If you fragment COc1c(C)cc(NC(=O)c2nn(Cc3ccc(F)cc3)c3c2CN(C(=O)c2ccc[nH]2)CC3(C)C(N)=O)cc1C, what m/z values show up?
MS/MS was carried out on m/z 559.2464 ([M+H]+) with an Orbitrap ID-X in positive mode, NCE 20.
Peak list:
+++, > 30 %: 109.0447 [C7H6F+],202.0664,358.1875 [C18H24N5O3+],466.2252 [C25H29FN5O3+] | ++, 5–30 %: 94.0286 [C5H4NO+],313.1664 [C17H21N4O2+],339.1459,356.1721 [C18H22N5O3+],384.1672 [C19H22N5O4+],426.1574,448.2146 [C25H27FN5O2+],464.2101 [C25H27FN5O3+],492.2035 [C29H26N5O3+],514.2246 [C29H29FN5O3+],559.2467 [C30H32FN6O4+] | +, ≤ 5 %: 311.1513,421.2043 [C24H26FN4O2+],437.1992 [C24H26FN4O3+]
